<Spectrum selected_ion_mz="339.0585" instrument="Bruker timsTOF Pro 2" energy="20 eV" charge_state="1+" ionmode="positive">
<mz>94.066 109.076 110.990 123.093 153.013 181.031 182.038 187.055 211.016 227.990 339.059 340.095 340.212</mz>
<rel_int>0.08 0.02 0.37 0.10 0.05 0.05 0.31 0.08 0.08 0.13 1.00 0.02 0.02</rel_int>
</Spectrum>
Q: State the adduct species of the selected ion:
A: [M+H]+
Q: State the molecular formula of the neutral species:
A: C13H14N4O3S2
Q: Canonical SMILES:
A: c1ccc(-c2nc(CNS(=O)(=O)C3CCC(C#N)C3)no2)s1
